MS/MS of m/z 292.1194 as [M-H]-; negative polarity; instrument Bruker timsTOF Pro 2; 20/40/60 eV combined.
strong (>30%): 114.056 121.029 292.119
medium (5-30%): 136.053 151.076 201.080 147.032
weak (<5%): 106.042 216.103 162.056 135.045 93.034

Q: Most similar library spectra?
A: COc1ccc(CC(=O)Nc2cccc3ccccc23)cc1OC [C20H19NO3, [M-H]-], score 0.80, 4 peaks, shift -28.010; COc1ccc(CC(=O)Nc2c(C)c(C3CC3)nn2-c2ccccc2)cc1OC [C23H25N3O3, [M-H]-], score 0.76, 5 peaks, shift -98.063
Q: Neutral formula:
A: C15H19NO5
Q: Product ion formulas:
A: 201.080 C12H11NO2-; 151.076 C9H11O2-; 136.053 C8H8O2-; 121.029 C7H5O2-; 114.056 C5H8NO2-
Q: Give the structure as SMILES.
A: COc1cccc(OC)c1CC(=O)N1CCC(C(=O)O)C1
